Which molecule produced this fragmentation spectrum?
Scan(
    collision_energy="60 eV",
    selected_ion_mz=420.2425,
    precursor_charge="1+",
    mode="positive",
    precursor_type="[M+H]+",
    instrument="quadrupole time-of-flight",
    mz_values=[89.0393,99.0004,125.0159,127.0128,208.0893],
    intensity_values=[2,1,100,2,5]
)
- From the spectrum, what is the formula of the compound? C23H34ClN3O2
- Translate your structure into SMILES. O=C(NC1CCN(Cc2ccc(Cl)cc2)CC1)NC1CCC2(CCOCC2)CC1
